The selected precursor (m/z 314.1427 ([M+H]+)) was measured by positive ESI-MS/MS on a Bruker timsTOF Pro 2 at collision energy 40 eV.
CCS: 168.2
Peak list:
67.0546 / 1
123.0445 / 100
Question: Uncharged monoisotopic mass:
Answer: 313.1348
Question: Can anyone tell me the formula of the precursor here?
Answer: C15H24NO4S+
Question: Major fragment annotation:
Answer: 123.0445 C7H7O2+
Question: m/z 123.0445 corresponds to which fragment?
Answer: C7H7O2+
Question: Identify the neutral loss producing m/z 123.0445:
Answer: C8H17NO2S
Question: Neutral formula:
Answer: C15H23NO4S
Question: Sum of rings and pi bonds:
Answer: 5
Question: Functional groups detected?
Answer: amide, sulfone, furan
Question: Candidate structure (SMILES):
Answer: Cc1cc(C)c(C(=O)N(C)C2CCCCC2S(C)(=O)=O)o1
Question: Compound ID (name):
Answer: N-(2-methanesulfonylcyclohexyl)-N,3,5-trimethylfuran-2-carboxamide
